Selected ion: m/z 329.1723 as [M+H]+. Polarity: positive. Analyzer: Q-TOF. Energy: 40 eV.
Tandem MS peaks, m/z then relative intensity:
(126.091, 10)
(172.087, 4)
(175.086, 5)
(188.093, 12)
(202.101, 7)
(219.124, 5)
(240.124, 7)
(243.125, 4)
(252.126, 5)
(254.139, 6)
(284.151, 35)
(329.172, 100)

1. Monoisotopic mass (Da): 328.1648
2. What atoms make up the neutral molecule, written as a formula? C16H20N6O2
3. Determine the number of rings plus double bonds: 10
4. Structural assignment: c1(C)nccn1-c1cncc(N2CC3COCCC3(C(N)=O)C2)n1
5. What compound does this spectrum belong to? (3aR,7aR)-2-[6-(2-methyl-1H-imidazol-1-yl)pyrazin-2-yl]-octahydropyrano[3,4-c]pyrrole-7a-carboxamide
